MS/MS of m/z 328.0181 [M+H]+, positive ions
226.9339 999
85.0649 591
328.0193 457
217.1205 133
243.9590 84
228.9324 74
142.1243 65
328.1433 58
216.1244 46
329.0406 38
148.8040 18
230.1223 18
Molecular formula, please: C13H14BrNO4
State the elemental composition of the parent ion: C13H15BrNO4+
Fragment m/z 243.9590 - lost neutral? C5H8O
Predicted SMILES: COC1CC(NC(=O)c2cc(Br)cc(C(=O)O)c2)C1
Identified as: 3-bromo-5-{[(1r,3r)-3-methoxycyclobutyl]carbamoyl}benzoic acid
Instrument: Bruker timsTOF Pro 2
Energy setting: 20 eV
Collision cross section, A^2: 244.1
